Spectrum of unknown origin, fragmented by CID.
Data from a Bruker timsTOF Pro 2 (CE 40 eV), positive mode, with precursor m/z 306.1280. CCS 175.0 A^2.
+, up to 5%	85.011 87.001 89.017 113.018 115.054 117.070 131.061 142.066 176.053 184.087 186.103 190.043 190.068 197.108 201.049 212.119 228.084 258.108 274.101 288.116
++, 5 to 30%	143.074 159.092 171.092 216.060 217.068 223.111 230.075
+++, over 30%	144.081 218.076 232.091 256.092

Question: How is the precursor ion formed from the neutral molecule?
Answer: [M+H]+
Question: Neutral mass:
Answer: 305.1198
Question: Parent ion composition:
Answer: C15H20N3O2S+
Question: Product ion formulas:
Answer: 256.092 C14H14N3S+, 232.091 C12H14N3S+, 230.075 C12H12N3S+, 218.076 C11H12N3S+, 216.060 C11H10N3S+
Question: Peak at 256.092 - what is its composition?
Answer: C14H14N3S+
Question: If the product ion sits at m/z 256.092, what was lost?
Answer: CH6O2
Question: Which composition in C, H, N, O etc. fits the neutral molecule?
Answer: C15H19N3O2S
Question: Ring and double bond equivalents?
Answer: 8
Question: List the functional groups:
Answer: alcohol, methoxy, thioether, benzene ring
Question: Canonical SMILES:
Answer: COCC(O)CSc1n[nH]c(-c2ccc3c(c2)CCC3)n1
